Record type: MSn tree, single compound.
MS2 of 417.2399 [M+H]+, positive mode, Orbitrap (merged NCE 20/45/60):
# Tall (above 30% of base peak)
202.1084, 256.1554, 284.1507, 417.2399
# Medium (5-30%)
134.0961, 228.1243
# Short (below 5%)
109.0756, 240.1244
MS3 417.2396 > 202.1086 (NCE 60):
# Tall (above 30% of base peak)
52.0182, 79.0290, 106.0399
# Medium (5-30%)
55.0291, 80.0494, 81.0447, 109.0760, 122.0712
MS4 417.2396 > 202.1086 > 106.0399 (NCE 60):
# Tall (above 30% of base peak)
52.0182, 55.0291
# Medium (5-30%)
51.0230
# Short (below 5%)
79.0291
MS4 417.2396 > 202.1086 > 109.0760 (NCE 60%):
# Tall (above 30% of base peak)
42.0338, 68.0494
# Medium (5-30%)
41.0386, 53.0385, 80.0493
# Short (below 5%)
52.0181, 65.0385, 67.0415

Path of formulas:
C24H29N6O+ -(C14H17NO)-> C10H12N5+ -(C5H8N2)-> C5H4N3+
C24H29N6O+ -(C14H17NO)-> C10H12N5+ -(C4H3N3)-> C6H9N2+
1. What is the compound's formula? C24H28N6O
2. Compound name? 2-{1-[4-(3,5-DIMETHYL-1H-PYRAZOL-1-YL)PYRIMIDIN-2-YL]PIPERIDINE-4-CARBONYL}-1,2,3,4-TETRAHYDROISOQUINOLINE
3. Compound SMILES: C1CN(C(=O)C2CCN(c3nccc(-n4nc(C)cc4C)n3)CC2)Cc2ccccc21
